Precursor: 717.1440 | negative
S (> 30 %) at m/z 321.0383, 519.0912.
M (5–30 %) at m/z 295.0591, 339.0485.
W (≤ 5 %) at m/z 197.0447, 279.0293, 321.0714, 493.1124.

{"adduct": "[M-H]-", "formula": "C36H30O16", "precursor_ion": "C36H29O16-", "fragments": "519.0912 C27H19O11-; 339.0485 C18H11O7-; 321.0383 C18H9O6-; 295.0591 C17H11O5-; 197.0447 C9H9O5-", "rdbe": "22", "class": "Phenylpropanoids and polyketides / 2-arylbenzofuran flavonoids", "np_class": "Shikimates and Phenylpropanoids; Lignans; Neolignans", "smiles": "O=C(C=Cc1ccc(O)c2c1C(C(=O)OC(Cc1ccc(O)c(O)c1)C(=O)O)C(c1ccc(O)c(O)c1)O2)OC(Cc1ccc(O)c(O)c1)C(=O)O", "name": "Salvianolic acid B", "instrument": "Orbitrap ID-X", "collision_energy": "NCE 20%"}
